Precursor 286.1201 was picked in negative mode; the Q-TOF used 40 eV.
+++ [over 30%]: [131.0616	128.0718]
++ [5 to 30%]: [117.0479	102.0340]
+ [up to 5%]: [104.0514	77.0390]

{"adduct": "[M-H]-", "fragments": "131.0616 C8H7N2-, 128.0718 C6H10NO2-, 117.0479 C7H5N2-, 102.0340 C7H4N-, 77.0390 C6H5-", "formula": "C15H17N3O3", "rdbe": "9", "smiles": "CC1(C(=O)O)CCN(C(=O)Cn2ncc3ccccc32)C1"}
